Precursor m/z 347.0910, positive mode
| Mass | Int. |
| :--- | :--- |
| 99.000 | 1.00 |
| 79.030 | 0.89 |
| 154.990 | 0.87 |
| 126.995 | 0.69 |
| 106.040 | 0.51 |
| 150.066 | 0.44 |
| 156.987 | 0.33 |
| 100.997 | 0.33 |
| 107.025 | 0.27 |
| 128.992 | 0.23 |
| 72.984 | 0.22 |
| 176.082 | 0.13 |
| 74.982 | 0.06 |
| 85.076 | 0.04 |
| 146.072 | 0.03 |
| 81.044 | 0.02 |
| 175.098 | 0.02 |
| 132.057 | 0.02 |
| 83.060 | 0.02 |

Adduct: [M+H]+
Formula: C16H15ClN4O3
Fragments: 154.990 C7H4ClO2+, 99.000 C5H4Cl+, 79.030 C4H3N2+
Smiles: c1cc(O)c(C(=O)N2CCN(C(=O)c3cnccn3)CC2)cc1Cl
Instrument: Bruker timsTOF Pro 2
Collision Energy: 60 eV
Ccs: 175.0
